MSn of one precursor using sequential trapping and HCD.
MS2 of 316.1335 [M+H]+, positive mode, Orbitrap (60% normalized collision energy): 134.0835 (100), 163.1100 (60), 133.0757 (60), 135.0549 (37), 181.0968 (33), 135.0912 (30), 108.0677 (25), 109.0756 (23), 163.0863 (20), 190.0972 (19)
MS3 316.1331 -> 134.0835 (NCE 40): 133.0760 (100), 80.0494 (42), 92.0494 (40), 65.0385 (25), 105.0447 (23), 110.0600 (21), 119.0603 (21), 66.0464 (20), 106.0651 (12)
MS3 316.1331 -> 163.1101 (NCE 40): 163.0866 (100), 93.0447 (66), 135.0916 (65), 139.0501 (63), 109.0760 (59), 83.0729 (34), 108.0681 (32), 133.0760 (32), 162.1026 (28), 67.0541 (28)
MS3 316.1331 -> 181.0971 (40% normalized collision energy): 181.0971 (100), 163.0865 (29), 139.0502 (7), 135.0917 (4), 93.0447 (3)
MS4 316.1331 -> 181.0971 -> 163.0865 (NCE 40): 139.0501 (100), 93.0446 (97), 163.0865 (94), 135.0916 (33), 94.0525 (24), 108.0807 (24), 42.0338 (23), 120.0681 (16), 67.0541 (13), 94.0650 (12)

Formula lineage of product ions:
C13H22N3O4S+ -(C5H12NO4S)-> C8H10N2+
C13H22N3O4S+ -(C4H9O4S)-> C9H13N3+
C13H22N3O4S+ -(C4H9NO2S)-> C9H13N2O2+ -(H2O)-> C9H11N2O+
{"formula": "C13H21N3O4S", "smiles": "CCCS(=O)(=O)N1CCCC(c2nc(C(=O)O)c(C)[nH]2)C1"}
